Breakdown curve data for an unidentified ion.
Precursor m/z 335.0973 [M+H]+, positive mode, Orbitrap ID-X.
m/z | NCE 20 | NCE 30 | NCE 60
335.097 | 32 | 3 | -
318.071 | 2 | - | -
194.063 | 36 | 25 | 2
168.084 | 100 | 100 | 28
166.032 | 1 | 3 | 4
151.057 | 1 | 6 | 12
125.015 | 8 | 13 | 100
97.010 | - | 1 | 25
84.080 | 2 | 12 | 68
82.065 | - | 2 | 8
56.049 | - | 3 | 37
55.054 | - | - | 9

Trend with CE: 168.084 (C9H14NS+) dominant early, 125.015 (C7H6Cl+) dominant late.
{"formula": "C17H19ClN2OS", "smiles": "O=C(NCc1ccc(Cl)cc1)N1CCC(c2ccsc2)CC1"}
